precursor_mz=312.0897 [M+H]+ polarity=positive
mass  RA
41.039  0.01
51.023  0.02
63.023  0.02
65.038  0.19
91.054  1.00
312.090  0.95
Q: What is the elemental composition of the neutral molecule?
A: C17H14ClN3O
Q: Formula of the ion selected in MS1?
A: C17H15ClN3O+
Q: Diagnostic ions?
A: 91.054 = benzyl/tropylium
Q: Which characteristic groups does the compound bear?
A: benzene ring, aryl chloride
Q: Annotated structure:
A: O=c1c(Cl)c(NCc2ccccc2)cnn1-c1ccccc1
Q: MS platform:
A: Orbitrap ID-X, MSn scans merged into one pseudo-MS2
Q: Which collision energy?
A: stepped or merged NCE 15/20/40/45/60
